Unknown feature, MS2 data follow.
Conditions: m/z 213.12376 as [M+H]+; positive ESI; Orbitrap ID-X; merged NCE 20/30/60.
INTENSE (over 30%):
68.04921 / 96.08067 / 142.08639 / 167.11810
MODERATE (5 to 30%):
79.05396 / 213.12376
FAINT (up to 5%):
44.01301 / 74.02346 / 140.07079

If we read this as [M+H]+, the neutral should be 213.12376 - 1.0073 = 212.1165 Da.
3 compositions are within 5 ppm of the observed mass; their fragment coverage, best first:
C10H16N2O3 +1.8 ppm, 100%
C8H18F2N2S +2.9 ppm, 0%
C7H17FN2O4 -3.5 ppm, 0%
Second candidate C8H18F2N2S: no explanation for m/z 142.08639. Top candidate C10H16N2O3: C7H12NO2+.
In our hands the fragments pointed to C10H16N2O3: +1.8 ppm, RDBE 4.
MS2 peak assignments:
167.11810 C9H15N2O+, loss of formic acid (or H2O + CO) (CH2O2)
142.08639 C7H12NO2+, loss of C3H5NO
140.07079 C7H10NO2+, loss of C3H7NO
96.08067 C6H10N+, loss of C4H7NO3
79.05396 C6H7+, loss of C4H10N2O3
68.04921 C4H6N+, loss of C6H11NO3
Which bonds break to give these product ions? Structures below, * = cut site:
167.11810 *C1C2CCC(C2)N1C(=O)NCC
142.08639 *N1C2CCC(C2)C1C(=O)O
140.07079 *N1C2CCC(C2)C1C(=O)O
96.08067 *C1C2CCC(C2)N1*
Taken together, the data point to C(=O)(O)C1C2CCC(C2)N1C(=O)NCC (C10H16N2O3).
